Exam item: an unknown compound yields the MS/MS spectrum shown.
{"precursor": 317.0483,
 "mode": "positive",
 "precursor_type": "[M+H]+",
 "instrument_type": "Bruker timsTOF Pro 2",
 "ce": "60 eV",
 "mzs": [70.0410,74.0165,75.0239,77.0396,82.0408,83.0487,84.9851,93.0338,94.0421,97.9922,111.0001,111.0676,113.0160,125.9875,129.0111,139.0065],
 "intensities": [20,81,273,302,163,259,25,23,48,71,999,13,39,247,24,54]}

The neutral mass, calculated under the [M+H]+ assumption, is 317.0483 - 1.0073 = 316.0410 Da.
Elemental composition C11H13ClN4O3S (+4.2 ppm, RDBE 7), picked from 84 formulas within 10 ppm.
Diagnostic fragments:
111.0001 C6H4Cl+, loss of C5H10N4O3S
82.0408 C3H4N3+, loss of C8H10ClNO3S
77.0396 C6H5+, loss of C5H9ClN4O3S; phenyl
75.0239 C6H3+, loss of C5H11ClN4O3S
74.0165 C6H2+, loss of C5H12ClN4O3S
For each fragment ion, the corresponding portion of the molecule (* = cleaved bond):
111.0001 *c1ccc(Cl)cc1*
82.0408 *Cc1nnc[nH]1
Spectrum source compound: COc1ccc(Cl)cc1S(=O)(=O)N(C)Cc1nnc[nH]1, C11H13ClN4O3S.
